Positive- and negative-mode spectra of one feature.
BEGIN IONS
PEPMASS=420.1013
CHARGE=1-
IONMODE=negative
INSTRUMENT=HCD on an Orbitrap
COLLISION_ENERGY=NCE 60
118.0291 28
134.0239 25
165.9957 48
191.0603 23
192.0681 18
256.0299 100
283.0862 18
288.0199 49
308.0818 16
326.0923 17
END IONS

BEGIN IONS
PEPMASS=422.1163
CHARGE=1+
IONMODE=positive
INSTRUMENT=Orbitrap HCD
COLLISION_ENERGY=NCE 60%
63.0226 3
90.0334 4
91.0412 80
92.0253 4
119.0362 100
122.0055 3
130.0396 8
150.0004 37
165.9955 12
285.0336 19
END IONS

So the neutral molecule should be 421.1086 from 420.1013 as [M-H]-; 421.1090 from 422.1163 as [M+H]+.
- Neutral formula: C22H19N3O4S
- Fragment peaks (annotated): from the [M+H]+ precursor, 165.9955 C7H4NO2S+; 150.0004 C7H4NOS+; 119.0362 C7H5NO+; 91.0412 C6H5N+; 90.0334 C6H4N+
- Structure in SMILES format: CCOc1ccccc1NC(=O)c1cccc(NS(=O)(=O)c2ccc(C#N)cc2)c1
